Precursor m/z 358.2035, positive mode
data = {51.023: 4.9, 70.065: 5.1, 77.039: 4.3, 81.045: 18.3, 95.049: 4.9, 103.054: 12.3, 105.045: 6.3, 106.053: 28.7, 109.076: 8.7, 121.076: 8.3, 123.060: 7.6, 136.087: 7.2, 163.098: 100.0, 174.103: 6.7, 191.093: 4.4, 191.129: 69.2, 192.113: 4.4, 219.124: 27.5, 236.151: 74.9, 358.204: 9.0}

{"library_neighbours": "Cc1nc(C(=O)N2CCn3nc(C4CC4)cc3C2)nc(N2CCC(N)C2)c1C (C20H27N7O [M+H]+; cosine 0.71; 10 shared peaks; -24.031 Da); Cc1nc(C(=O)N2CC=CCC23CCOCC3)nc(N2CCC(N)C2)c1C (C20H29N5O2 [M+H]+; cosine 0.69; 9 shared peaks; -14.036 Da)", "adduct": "[M+H]+", "formula": "C19H24FN5O", "fragments": "236.151 C11H18N5O+; 219.124 C11H15N4O+; 191.129 C10H15N4+; 163.098 C8H11N4+; 81.045 C4H5N2+", "diagnostic_ions": "70.065 = pyrrolinium (proline/pyrrolidine immonium)", "groups": "amide; secondary amine; benzene ring; pyrrolidine; pyrimidine; aryl fluoride", "smiles": "Cc1nc(C(N)=O)nc(N2CCC(NC(C)c3ccccc3F)C2)c1C", "name": "4-[(3R)-3-{[1-(2-fluorophenyl)ethyl]amino}pyrrolidin-1-yl]-5,6-dimethylpyrimidine-2-carboxamide", "instrument": "Orbitrap ID-X, MSn scans merged into one pseudo-MS2", "collision_energy": "NCE 20/30/40/60 merged"}
